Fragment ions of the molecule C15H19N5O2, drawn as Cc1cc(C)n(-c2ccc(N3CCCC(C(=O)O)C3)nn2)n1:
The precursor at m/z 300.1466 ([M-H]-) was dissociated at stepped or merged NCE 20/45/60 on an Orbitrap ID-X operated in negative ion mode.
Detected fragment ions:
300.145 100 C15H18N5O2-
95.061 52 C5H7N2-
256.156 13 C14H18N5-
188.093 6 C9H10N5-
